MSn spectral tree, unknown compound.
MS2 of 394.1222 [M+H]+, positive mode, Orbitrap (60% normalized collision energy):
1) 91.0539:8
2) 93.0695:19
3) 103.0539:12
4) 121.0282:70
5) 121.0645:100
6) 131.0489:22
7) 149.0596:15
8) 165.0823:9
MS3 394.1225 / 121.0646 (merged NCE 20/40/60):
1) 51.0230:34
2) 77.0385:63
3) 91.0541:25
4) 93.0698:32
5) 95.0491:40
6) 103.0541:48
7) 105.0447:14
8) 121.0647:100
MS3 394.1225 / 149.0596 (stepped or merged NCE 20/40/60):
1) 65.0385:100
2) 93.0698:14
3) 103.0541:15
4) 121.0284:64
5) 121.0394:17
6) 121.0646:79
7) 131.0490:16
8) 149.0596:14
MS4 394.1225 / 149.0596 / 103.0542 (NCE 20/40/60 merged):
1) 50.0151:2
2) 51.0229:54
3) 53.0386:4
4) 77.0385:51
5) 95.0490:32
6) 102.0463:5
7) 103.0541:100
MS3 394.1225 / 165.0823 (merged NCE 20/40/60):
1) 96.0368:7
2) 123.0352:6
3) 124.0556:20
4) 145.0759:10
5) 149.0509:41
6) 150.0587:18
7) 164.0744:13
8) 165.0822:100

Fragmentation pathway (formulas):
C18H21FN3O4S+, minus C10H12FN3O3S gives C8H9O+
C18H21FN3O4S+, minus C9H12FN3O2S gives C9H9O2+, minus CH2O2 gives C8H7+
C18H21FN3O4S+, minus C9H11NO4S gives C9H10FN2+
Composition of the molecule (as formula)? C18H20FN3O4S. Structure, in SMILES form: CCOc1ccccc1C(=O)NCCN1c2cc(F)ccc2N(C)S1(=O)=O.
